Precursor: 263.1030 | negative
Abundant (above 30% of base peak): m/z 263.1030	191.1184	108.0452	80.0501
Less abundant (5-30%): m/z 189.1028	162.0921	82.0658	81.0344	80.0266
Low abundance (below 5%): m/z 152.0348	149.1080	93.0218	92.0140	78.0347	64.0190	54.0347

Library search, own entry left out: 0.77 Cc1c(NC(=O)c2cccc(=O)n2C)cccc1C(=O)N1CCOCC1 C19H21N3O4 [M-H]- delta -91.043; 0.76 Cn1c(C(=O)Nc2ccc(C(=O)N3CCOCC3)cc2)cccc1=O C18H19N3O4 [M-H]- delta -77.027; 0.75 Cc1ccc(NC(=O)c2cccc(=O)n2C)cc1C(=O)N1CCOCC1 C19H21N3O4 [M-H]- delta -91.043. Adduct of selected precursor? [M-H]-. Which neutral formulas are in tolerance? C8H17ClN6O2 (+0.5 ppm), C8H16F4N2O3 (+2.2 ppm), C13H16N2O4 (-2.8 ppm), C13H19ClF2O (+3.9 ppm); 9 CHNOPSFCl formulas within 5 ppm. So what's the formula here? C13H16N2O4. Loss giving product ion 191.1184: C2O3. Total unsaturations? 7. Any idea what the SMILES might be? Cn1ccc(C(=O)N2CCCCC2C(=O)O)cc1=O. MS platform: Orbitrap ID-X, MSn scans merged into one pseudo-MS2. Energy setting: stepped or merged NCE 20/30/40/60.
